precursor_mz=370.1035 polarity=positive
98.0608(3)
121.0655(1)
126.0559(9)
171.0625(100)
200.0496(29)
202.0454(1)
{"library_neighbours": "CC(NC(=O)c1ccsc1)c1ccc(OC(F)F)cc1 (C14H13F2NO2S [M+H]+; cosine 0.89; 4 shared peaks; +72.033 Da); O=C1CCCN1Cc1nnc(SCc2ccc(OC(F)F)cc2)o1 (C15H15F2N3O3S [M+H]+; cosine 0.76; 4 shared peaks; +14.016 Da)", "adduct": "[M+H]+", "neutral_mass": "369.0959", "formula": "C16H17F2N3O3S", "precursor_ion": "C16H18F2N3O3S+", "groups": "lactam; thioether; benzene ring", "smiles": "CC(Sc1nnc(CN2CCCC2=O)o1)c1ccc(OC(F)F)cc1", "name": "1-{[5-({1-[4-(difluoromethoxy)phenyl]ethyl}sulfanyl)-1,3,4-oxadiazol-2-yl]methyl}pyrrolidin-2-one", "instrument": "Bruker timsTOF Pro 2", "collision_energy": "20 eV", "ccs": "177.0"}
